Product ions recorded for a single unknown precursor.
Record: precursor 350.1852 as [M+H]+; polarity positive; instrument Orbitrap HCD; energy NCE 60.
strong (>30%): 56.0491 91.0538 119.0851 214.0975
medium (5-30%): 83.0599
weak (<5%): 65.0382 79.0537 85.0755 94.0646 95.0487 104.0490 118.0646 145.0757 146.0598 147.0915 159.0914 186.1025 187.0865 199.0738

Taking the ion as [M+H]+, the neutral mass is 350.1852 - 1.0073 = 349.1779 Da.
Mass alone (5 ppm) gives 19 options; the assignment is C21H23N3O2, error -3.2 ppm, RDBE 12.
With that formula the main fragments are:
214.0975 C12H12N3O+, loss of C9H12O
119.0851 C9H11+, loss of C12H13N3O2
83.0599 C4H7N2+, loss of C17H17NO2
56.0491 C3H6N+, loss of C18H18N2O2
Which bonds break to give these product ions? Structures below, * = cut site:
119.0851 *C(C)(C)c1ccccc1
All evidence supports C21H23N3O2 with the connectivity c1(C(C)(C)C(=O)Nc2c(C)n(C)n(-c3ccccc3)c2=O)ccccc1.
